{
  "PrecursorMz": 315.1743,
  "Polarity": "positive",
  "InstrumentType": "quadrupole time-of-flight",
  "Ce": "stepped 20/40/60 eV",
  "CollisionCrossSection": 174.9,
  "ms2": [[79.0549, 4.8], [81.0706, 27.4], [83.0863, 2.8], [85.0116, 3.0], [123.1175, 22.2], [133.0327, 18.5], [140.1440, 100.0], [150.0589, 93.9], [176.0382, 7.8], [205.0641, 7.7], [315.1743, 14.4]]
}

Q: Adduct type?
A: [M+H]+
Q: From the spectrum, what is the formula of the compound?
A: C15H26N2O3S
Q: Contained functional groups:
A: urea
Q: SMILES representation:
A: O=C(NCC1CCCS1(=O)=O)NC1CC1C1CCCCC1
